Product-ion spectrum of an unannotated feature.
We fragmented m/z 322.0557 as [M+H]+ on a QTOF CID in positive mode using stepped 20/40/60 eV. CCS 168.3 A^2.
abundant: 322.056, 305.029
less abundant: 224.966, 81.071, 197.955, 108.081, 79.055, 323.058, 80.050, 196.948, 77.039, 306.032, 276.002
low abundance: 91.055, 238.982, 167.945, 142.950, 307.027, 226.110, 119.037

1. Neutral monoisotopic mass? 321.0477
2. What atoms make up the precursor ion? C14H17BrN3O+
3. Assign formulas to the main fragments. 305.029 C14H14BrN2O+, 224.966 C8H6BrN2O+, 81.071 C6H9+
4. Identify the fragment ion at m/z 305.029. C14H14BrN2O+
5. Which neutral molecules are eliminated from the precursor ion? H3N (ammonia) to 305.029
6. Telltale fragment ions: 77.039 = phenyl
7. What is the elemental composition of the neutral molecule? C14H16BrN3O
8. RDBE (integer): 8
9. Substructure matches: primary amine; aniline nitrogen; benzene ring; pyrrolidine; aryl bromide
10. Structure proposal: NC1CCC2CN(c3noc4ccc(Br)cc34)CC12
